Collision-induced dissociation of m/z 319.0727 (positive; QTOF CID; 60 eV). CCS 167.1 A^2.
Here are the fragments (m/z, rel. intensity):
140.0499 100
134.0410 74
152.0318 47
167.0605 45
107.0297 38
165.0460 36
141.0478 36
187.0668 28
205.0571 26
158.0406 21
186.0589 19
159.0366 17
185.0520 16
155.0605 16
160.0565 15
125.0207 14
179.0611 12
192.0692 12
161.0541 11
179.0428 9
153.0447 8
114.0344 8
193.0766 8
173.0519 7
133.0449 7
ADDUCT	[M+H]+
FORMULA	C13H13F3N2O2S
PRECURSOR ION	C13H14F3N2O2S+
FRAGMENTS	205.0571 C11H7F2N2+, 187.0668 C11H8FN2+, 155.0605 C10H7N2+, 140.0499 C10H6N+, 114.0344 C8H4N+
RDBE	7
SMILES	N#Cc1ccc(C(F)(F)F)c(NCC2CCCS2(=O)=O)c1
